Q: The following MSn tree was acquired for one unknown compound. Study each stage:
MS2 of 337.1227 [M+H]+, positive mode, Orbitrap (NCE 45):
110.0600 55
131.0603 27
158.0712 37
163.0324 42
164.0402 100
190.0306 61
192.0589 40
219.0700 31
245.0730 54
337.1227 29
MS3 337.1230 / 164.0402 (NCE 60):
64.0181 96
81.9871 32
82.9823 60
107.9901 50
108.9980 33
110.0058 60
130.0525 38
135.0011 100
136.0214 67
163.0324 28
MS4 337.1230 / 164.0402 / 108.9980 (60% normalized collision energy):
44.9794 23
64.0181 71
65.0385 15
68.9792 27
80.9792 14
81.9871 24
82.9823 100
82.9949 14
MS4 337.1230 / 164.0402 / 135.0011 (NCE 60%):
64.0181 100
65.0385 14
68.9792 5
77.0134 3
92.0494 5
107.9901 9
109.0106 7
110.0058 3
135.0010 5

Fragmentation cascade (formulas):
C17H17N6S+, minus C9H9N4 gives C8H8N2S+, minus C3H5N gives C5H3NS+
C17H17N6S+, minus C9H9N4 gives C8H8N2S+, minus C2H5 gives C6H3N2S+
Neutral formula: C17H16N6S. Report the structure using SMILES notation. CCc1nc(Nc2cnn(Cc3ccccn3)c2)c2ccsc2n1.
